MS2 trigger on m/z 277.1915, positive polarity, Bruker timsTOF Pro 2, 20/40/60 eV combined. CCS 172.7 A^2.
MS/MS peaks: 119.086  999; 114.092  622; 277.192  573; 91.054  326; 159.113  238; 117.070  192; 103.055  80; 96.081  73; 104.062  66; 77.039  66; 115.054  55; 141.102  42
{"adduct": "[M+H]+", "formula": "C16H24N2O2", "smiles": "Cc1ccccc1C(C)NC(=O)CN1CCC(O)CC1"}
